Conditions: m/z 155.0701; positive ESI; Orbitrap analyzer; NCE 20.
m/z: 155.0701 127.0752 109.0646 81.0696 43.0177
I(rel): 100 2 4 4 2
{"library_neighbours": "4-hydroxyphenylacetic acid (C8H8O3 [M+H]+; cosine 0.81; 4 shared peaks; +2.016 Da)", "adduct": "[M+H]+", "neutral_mass": "154.0630", "formula": "C8H10O3", "precursor_ion": "C8H11O3+", "class": "Organoheterocyclic compounds > Pyrans > Pyranones and derivatives", "smiles": "Cc1oc(=O)c(C)c(O)c1C"}
